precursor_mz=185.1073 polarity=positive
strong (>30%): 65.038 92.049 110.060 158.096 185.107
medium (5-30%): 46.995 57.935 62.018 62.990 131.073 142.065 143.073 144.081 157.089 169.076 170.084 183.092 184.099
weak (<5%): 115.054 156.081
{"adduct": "[M+H]+", "candidate_formulas": "C12H12N2 (-0.1 ppm)", "formula": "C12H12N2", "precursor_ion": "C12H13N2+", "fragments": "184.099 C12H12N2+; 169.076 C11H9N2+; 92.049 C6H6N+", "smiles": "Cc1ccc(-c2ccc(C)cn2)nc1", "name": "5,5'-Dimethyl-2,2'-bipyridine", "instrument": "Orbitrap ID-X", "collision_energy": "NCE 60"}
